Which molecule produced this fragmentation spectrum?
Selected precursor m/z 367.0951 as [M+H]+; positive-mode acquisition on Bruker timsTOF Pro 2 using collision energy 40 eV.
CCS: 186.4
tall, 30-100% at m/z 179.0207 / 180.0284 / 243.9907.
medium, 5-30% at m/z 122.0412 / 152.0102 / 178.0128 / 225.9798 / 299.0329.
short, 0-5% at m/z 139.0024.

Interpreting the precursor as [M+H]+ gives M = 367.0951 - 1.0073, i.e. 366.0878 Da.
formula_candidates=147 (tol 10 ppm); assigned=C17H19FN2O2S2; error=+1.7 ppm; rdbe=9
MS2 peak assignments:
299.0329 C12H12FN2O2S2+, loss of C5H8
243.9907 C9H7FNO2S2+, loss of C8H13N
225.9798 C9H5FNOS2+, loss of C8H15NO
180.0284 C9H7FNS+, loss of C8H13NO2S
178.0128 C9H5FNS+, loss of C8H15NO2S
Verdict: N-cyclopentyl-N-cyclopropyl-2-(4-fluorophenyl)-1,3-thiazole-4-sulfonamide, formula C17H19FN2O2S2, SMILES O=S(=O)(c1csc(-c2ccc(F)cc2)n1)N(C1CCCC1)C1CC1.
